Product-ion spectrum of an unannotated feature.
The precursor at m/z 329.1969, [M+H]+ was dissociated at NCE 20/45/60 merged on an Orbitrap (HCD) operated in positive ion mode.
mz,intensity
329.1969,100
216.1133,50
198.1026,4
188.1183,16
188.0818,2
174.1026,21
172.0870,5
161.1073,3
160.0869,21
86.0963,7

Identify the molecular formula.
C18H24N4O2
Anyone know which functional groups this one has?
amide, nitrile, pyridine, piperidine, morpholine
Proposed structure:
Cc1cc(C)c(C#N)c(N2CCOC(C(=O)N3CCCCC3)C2)n1
Chemical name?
4,6-dimethyl-2-[2-(piperidine-1-carbonyl)morpholin-4-yl]pyridine-3-carbonitrile
